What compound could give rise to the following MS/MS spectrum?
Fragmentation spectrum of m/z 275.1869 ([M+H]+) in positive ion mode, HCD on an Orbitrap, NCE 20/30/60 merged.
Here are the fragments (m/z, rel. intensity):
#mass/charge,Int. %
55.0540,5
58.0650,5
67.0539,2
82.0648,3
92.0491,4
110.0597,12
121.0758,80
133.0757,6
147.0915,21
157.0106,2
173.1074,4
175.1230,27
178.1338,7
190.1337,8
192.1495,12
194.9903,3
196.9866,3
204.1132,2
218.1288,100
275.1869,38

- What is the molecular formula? C15H22N4O
- What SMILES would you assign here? O=C(NC1CC1)NC1CCN(c2cccc(C)n2)CC1
